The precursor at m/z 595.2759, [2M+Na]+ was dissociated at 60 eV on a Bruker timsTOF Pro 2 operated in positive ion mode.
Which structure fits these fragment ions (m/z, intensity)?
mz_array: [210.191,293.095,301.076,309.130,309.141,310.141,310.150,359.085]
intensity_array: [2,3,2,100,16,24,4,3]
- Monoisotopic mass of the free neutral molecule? 286.1430
- What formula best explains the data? C15H18N4O2
